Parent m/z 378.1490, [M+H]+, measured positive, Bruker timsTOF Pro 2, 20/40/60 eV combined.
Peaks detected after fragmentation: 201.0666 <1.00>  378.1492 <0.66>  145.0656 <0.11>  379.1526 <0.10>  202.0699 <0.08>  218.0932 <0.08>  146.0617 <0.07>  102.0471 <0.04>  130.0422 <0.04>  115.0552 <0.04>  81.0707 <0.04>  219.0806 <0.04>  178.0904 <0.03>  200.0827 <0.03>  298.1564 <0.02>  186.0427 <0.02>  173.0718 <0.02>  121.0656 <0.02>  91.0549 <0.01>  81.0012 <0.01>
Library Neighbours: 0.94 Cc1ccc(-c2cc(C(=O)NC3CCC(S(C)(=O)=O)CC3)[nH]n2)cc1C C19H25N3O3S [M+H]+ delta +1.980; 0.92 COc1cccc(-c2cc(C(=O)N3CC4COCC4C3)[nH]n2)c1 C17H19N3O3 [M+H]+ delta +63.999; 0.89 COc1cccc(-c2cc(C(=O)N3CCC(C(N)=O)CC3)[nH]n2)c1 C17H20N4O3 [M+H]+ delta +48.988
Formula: C18H23N3O4S
Groups: amide, sulfone, methoxy, benzene ring, pyrazole
Smiles: COc1cccc(-c2cc(C(=O)NC3CCC(S(C)(=O)=O)CC3)[nH]n2)c1
